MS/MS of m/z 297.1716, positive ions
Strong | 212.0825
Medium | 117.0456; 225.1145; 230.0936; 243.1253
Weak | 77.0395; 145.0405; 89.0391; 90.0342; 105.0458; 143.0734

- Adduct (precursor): [M+H]+
- Provide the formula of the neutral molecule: C17H20N4O
- Product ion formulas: 243.1253 C13H15N4O+; 225.1145 C13H13N4+; 212.0825 C12H10N3O+; 77.0395 C6H5+
- Please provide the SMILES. CN(CC1CC1)C(=O)c1nc(C2CC2)n(-c2ccccc2)n1
- Instrument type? Bruker timsTOF Pro 2
- Energy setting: 40 eV
- CCS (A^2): 173.8
